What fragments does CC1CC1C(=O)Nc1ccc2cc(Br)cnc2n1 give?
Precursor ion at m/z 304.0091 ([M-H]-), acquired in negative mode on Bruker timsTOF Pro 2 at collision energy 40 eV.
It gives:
```text
221.9672 | 100 C8H5BrN3-
78.9186 | 37 Br-
304.0091 | 19 C13H11BrN3O-
140.0257 | 4 C8H2N3-
142.0403 | 4 C8H4N3-
194.9556 | 2
```
CCS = 164.3
